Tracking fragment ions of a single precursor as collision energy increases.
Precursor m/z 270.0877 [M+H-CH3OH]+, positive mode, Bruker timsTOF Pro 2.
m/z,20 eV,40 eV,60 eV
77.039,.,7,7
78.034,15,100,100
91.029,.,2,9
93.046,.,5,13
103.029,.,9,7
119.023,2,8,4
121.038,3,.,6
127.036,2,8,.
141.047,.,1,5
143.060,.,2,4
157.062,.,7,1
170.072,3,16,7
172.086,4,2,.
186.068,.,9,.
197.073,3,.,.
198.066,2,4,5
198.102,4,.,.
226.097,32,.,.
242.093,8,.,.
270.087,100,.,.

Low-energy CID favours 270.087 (C14H12N3O3+), whereas high-energy CID favours 78.034 (C5H4N+).
Q: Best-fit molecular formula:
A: C15H15N3O4
Q: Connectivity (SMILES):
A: COC(=O)c1ncccc1NC(=O)c1noc2c1CCCC2
Q: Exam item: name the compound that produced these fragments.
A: methyl 3-(4,5,6,7-tetrahydro-1,2-benzoxazole-3-amido)pyridine-2-carboxylate
